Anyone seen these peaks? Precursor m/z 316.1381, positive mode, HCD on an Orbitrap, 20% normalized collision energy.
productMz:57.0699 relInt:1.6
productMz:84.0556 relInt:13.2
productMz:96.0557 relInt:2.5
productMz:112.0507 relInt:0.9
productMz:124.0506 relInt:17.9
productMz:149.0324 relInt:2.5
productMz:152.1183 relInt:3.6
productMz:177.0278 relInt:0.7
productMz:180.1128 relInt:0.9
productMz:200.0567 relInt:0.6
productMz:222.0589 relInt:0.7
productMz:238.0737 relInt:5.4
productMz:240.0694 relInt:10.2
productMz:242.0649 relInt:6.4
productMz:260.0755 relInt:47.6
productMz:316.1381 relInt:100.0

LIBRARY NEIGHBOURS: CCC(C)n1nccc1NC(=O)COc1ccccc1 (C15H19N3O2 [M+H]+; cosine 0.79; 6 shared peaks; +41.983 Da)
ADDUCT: [M+H]+
CANDIDATE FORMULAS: C13H16F3N5O (+0.4 ppm), C13H24F3NS2 (+1.9 ppm), C14H21NO7 (-3.1 ppm); 20 CHNOPSFCl formulas within 5 ppm
FORMULA: C13H16F3N5O
PRECURSOR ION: C13H17F3N5O+
FRAGMENTS: 260.0755 C9H9F3N5O+, 242.0649 C9H7F3N5+, 240.0694 C9H8F2N5O+, 152.1183 C8H14N3+, 124.0506 C5H6N3O+, 84.0556 C3H6N3+
SMILES: CCCCn1nccc1NC(=O)Cn1ccc(C(F)(F)F)n1
